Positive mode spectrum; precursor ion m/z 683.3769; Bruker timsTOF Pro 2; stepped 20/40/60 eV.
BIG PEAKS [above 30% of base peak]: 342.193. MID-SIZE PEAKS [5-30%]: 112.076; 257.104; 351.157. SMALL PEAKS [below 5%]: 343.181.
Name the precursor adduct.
[2M+H]+
Which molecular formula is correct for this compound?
C18H23N5O2
Proposed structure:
O=C(N1CCCCC1)N1CCN(c2cc(=O)n3ccccc3n2)CC1
